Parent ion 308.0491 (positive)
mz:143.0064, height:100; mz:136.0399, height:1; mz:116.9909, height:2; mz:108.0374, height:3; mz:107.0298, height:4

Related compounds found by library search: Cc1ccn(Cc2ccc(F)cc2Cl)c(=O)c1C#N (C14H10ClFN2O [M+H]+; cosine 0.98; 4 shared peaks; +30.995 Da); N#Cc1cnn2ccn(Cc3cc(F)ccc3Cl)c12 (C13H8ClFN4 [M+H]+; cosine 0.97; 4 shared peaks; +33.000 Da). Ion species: [M+H]+. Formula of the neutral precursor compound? C15H11ClFNO3. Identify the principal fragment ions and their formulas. 143.0064 C7H5ClF+, 107.0298 C7H4F+. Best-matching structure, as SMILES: O=C1COc2cccc(OCc3cccc(F)c3Cl)c2N1. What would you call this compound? 5-[(2-chloro-3-fluorophenyl)methoxy]-3,4-dihydro-2H-1,4-benzoxazin-3-one. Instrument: Bruker timsTOF Pro 2. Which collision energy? 40 eV. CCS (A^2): 163.5.
